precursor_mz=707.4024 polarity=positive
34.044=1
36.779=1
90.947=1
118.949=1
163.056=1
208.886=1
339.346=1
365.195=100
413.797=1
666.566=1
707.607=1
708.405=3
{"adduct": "[2M+Na]+", "formula": "C19H26N4O2", "fragments": "365.195 C19H26N4NaO2+", "instrument": "Bruker timsTOF Pro 2", "collision_energy": "20/40/60 eV combined", "ccs": "264.5"}
